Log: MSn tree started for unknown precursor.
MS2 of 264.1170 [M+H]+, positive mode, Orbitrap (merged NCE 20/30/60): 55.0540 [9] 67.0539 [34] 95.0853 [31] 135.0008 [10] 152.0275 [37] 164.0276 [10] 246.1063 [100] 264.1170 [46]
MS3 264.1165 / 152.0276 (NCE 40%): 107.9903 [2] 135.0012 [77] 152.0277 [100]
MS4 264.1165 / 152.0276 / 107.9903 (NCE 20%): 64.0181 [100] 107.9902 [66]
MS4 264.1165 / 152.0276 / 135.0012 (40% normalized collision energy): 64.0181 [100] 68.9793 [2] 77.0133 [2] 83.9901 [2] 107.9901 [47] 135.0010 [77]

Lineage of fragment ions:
C13H18N3OS+, minus C7H12O gives C6H6N3S+, minus CH4N2 gives C5H2NS+
C13H18N3OS+, minus C7H12O gives C6H6N3S+, minus H3N gives C6H3N2S+
FORMULA: C13H17N3OS
SMILES: OC1(CNc2ncnc3sccc23)CCCCC1
